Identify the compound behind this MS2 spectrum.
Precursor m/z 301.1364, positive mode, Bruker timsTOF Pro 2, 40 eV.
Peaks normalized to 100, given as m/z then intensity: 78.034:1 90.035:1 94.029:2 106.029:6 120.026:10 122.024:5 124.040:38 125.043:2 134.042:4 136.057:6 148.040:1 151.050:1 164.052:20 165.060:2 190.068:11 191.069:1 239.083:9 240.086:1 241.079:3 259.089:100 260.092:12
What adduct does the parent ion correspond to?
[M+H]+
Formula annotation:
C14H18F2N2O3
Substance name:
6,6-difluoro-4-[6-(propan-2-yloxy)pyridine-3-carbonyl]-1,4-oxazepane
Annotated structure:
CC(C)Oc1ccc(C(=O)N2CCOCC(F)(F)C2)cn1
